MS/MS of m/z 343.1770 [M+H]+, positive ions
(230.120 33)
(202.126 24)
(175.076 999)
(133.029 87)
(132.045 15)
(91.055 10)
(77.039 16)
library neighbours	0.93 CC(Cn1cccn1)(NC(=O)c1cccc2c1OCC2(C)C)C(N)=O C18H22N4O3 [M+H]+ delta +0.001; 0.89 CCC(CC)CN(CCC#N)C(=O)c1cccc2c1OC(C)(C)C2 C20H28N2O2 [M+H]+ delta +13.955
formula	C18H22N4O3
smiles	COc1ccc(CNC(=O)CNC(=O)C2CCc3[nH]ncc3C2)cc1
instrument	Bruker timsTOF Pro 2
collision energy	40 eV
ccs	182.3
